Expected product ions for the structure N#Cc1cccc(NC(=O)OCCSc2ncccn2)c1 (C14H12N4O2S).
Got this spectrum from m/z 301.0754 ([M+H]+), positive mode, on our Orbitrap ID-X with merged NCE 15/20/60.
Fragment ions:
[301.0749]=3 [C14H13N4O2S+]
[189.0657]=4 [C10H9N2O2+]
[139.0321]=100 [C6H7N2S+]
[113.0164]=4 [C4H5N2S+]
[98.0055]=9
[81.0569]=5
[80.0491]=26
[71.9899]=3 [C2H2NS+]
